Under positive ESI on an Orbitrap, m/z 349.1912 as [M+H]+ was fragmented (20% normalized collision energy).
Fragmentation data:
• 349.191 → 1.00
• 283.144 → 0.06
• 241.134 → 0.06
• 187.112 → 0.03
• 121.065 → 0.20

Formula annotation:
C22H24N2O2
MS2 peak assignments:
241.134 C15H17N2O+, 121.065 C8H9O+
Structure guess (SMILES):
c12cc(C)c(C)cc1N(Cc1cccc(OC)c1)C(=O)C1CCCC1=N2
